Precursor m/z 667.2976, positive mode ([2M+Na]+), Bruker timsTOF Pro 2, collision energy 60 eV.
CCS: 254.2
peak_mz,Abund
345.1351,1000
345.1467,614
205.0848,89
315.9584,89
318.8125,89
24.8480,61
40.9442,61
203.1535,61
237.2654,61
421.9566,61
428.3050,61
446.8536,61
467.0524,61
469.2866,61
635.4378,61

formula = C16H22N2O5
fragments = 203.1535 C13H19N2+
smiles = O=C(NCC(C(=O)O)C1CCOCC1)c1ncc(C)cc1OC
